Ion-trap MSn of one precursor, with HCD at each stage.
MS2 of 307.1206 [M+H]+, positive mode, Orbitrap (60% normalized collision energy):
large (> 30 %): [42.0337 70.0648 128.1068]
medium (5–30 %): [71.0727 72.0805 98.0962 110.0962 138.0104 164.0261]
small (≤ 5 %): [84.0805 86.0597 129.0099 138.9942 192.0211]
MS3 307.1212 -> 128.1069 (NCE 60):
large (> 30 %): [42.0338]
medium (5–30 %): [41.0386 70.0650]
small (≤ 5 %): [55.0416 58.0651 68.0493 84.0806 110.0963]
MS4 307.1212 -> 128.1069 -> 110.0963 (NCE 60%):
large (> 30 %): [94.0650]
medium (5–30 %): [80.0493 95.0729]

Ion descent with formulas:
C16H20ClN2O2+ -(C9H6ClNO)-> C7H14NO+ -(H2O)-> C7H12N+
- Empirical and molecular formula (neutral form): C16H19ClN2O2
- Canonical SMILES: CC1CN(Cc2cc(-c3ccc(Cl)cc3)no2)C(C)CO1
